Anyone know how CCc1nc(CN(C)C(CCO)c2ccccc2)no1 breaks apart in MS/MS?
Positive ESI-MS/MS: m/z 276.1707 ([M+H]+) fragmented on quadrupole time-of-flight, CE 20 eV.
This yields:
(91.054,999)
(142.098,989)
(105.070,919)
(117.070,513)
(135.081,277)
(276.171,72)
(86.071,49)
(178.123,39)
CCS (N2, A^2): 163.2
